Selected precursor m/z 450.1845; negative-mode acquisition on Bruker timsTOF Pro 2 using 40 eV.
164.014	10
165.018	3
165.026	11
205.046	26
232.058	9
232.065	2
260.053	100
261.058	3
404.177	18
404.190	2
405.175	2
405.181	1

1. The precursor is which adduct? [M+HCOO]-
2. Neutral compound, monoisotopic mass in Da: 405.1864
3. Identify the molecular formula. C21H25F2N3O3
4. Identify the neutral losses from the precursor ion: CH2O2 (formic acid from the adduct) to 404.177
5. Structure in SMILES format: CC(O)CN1CCN(C(=O)NCc2ccc(Oc3ccccc3F)c(F)c2)CC1
